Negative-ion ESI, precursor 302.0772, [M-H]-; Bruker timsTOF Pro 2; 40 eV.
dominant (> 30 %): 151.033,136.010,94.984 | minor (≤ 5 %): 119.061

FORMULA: C15H14FN3OS
SMILES: Cc1nn(C)c2sc(C(=O)NCc3ccc(F)cc3)cc12
